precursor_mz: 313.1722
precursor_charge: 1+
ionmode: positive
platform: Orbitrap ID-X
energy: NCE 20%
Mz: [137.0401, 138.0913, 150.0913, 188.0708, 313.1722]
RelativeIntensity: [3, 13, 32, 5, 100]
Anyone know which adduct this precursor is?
[M+H]+
What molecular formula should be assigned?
C16H22F2N2O2
Annotate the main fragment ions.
188.0708 C11H10NO2+, 150.0913 C9H12NO+, 138.0913 C8H12NO+
Suggested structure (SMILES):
COc1nc(C)cc(C)c1CNC(=O)C1CCC(F)(F)CC1
